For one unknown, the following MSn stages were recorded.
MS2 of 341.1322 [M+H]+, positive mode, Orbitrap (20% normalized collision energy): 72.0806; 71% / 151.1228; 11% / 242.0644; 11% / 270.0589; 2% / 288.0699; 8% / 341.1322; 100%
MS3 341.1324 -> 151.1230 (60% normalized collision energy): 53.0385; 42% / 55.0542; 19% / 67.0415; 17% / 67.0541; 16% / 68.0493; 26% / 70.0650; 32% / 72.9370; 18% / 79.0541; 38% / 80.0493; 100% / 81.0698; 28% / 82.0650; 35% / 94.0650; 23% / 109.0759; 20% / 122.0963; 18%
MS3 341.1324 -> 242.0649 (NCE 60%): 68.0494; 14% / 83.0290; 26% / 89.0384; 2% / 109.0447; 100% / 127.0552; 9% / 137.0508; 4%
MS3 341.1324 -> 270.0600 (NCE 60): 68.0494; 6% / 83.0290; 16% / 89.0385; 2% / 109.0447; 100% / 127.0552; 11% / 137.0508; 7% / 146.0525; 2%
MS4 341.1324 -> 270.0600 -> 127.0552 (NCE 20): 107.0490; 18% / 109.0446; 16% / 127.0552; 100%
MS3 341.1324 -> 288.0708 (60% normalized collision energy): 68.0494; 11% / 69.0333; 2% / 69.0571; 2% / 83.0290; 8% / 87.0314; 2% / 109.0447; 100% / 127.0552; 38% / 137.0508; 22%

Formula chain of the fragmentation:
C16H22FN2O3S+ -(C7H7FO3S)-> C9H15N2+
C16H22FN2O3S+ -(C5H9NO)-> C11H13FNO2S+
C16H22FN2O3S+ -(C4H9N)-> C12H13FNO3S+
C16H22FN2O3S+ -(CH8FN)-> C15H14NO3S+
Elemental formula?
C16H21FN2O3S
Annotated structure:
Cc1cc(F)cc(S(=O)(=O)N2CCC(C(=O)N3CCCC3)C2)c1
